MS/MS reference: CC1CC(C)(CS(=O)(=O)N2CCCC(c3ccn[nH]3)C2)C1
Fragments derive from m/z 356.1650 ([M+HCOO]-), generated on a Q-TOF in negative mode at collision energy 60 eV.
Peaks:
{81.0453: 0.29 | 148.0889: 0.08 | 150.1033: 1.00}
Collision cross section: 181.8
